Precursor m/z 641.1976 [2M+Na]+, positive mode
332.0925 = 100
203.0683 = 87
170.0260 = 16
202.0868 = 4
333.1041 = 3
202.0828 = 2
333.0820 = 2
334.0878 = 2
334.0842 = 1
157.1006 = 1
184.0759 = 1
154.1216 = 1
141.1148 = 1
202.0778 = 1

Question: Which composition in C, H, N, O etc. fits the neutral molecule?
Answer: C15H19NO4S
Question: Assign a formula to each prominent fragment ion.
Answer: 332.0925 C15H19NNaO4S+, 170.0260 C7H8NO2S+
Question: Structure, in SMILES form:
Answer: COc1cc(CC(=O)NC2(C(=O)O)CCSC2)ccc1C
Question: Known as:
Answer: 3-[2-(3-methoxy-4-methylphenyl)acetamido]thiolane-3-carboxylic acid
Question: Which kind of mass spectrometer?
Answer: Bruker timsTOF Pro 2
Question: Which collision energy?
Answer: 60 eV
Question: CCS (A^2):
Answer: 237.0
